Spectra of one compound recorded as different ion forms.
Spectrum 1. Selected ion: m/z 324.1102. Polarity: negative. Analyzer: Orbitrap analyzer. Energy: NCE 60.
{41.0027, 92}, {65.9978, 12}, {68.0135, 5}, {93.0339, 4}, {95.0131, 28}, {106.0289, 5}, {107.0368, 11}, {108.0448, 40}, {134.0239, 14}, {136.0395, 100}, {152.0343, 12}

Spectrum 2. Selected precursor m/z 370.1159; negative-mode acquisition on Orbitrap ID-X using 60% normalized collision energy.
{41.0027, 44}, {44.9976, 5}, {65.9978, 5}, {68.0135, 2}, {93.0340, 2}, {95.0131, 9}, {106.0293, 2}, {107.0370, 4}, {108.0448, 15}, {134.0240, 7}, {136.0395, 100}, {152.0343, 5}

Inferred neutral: 325.1175 from 324.1102 as [M-H]-, 325.1177 from 370.1159 as [M+HCOO]-
Formula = C16H15N5O3
Fragments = from the [M+HCOO]- precursor, 108.0448 C6H6NO-; 65.9978 C3NO-; 44.9976 CHO2-; 41.0027 C2HO-
Smiles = O=C(CCNc1cnc2cnccn12)Nc1ccc2c(c1)OCO2
Name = N-(2H-1,3-BENZODIOXOL-5-YL)-3-({IMIDAZO[1,2-A]PYRAZIN-3-YL}AMINO)PROPANAMIDE
